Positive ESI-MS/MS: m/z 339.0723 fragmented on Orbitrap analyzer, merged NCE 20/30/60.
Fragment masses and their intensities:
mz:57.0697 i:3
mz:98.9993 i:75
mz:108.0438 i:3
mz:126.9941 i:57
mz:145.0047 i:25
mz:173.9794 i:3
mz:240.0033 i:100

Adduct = [M+H]+
Formula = C13H14ClF3N2O3
Groups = urea; benzene ring; trifluoromethyl; aryl chloride
Smiles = CCC(C)NC(=O)NC1(C(F)(F)F)Oc2ccc(Cl)cc2O1
